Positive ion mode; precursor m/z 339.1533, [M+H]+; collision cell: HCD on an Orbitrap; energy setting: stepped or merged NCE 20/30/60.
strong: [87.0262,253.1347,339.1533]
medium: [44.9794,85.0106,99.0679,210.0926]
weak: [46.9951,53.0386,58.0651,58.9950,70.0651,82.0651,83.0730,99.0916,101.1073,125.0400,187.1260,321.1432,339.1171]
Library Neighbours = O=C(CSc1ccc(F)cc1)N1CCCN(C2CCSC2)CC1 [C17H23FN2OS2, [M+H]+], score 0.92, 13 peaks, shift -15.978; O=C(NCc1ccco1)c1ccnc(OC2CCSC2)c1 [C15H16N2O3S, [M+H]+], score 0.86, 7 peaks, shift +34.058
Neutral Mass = 338.1464
Candidate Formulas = C15H25F2O4P (+0.5 ppm), C17H23FN2O2S (-1.2 ppm), C17H20F6 (-2.7 ppm), C12H23F5N2OS (+2.7 ppm); 23 CHNOPSFCl formulas within 5 ppm
Formula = C17H23FN2O2S
Precursor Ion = C17H24FN2O2S+
Fragments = 253.1347 C13H18FN2O2+; 210.0926 C11H13FNO2+; 99.0679 C5H9NO+; 87.0262 C4H7S+; 44.9794 CHS+
Smiles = c1(F)ccccc1OCC(=O)N1CCCN(C2CCSC2)CC1
